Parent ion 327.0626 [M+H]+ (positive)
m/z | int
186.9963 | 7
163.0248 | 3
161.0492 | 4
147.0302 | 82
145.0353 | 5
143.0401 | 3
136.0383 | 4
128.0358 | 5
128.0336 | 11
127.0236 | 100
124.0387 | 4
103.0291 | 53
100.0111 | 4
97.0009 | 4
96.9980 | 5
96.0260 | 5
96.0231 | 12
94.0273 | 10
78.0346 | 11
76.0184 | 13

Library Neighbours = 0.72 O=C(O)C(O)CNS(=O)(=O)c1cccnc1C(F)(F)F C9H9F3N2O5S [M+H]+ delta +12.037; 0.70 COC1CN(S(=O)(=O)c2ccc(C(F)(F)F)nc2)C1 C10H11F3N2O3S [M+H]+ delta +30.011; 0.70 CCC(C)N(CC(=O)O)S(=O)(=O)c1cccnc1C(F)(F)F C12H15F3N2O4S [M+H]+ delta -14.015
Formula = C11H13F3N2O4S
Precursor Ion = C11H14F3N2O4S+
Fragments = 96.9980 C4H3NS+, 76.0184 C5H2N+
Smiles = c1(S(=O)(=O)NC(C(=O)O)C(C)C)cccnc1C(F)(F)F
Instrument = Bruker timsTOF Pro 2
Collision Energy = 60 eV
Ccs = 161.9
